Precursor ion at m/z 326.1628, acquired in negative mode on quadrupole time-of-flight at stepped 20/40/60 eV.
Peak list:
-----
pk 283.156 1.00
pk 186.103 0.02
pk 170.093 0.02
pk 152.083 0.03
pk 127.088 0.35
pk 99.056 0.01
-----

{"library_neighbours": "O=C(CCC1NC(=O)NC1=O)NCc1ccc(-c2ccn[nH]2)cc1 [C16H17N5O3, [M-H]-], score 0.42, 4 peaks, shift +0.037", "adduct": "[M-H]-", "candidate_formulas": "C9H23ClFN9O (+0.8 ppm), C17H21N5O2 (+1.7 ppm), C14H25ClF3N3 (+3.6 ppm), C16H25NO6 (+5.8 ppm), C14H25N5O2S (-8.6 ppm); 30 CHNOPSFCl formulas within 10 ppm", "formula": "C17H21N5O2", "precursor_ion": "C17H20N5O2-", "groups": "amide; urea; benzene ring; pyrrolidine; pyrazole", "smiles": "CN(Cc1cc(-c2ccccc2)[nH]n1)C(=O)C1CCCN1C(N)=O"}
